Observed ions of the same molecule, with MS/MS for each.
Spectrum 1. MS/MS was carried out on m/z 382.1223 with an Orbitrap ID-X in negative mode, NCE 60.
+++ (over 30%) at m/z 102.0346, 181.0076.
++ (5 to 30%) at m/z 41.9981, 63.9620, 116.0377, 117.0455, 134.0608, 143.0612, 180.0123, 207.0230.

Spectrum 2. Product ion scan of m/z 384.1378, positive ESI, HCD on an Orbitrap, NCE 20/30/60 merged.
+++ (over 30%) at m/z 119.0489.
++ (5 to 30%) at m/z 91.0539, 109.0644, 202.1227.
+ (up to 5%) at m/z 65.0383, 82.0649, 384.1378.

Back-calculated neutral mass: 383.1296 from 382.1223 as [M-H]-; 383.1305 from 384.1378 as [M+H]+.
{"formula": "C20H21N3O3S", "fragments": "from the [M-H]- precursor, 181.0076 C7H5N2O2S-; 180.0123 C8H6NO2S-; 134.0608 C8H8NO-; 117.0455 C7H5N2-; 102.0346 C7H4N-", "smiles": "Cc1ccc(C(=O)N2CCC(N=C3NS(=O)(=O)c4ccccc43)CC2)cc1"}
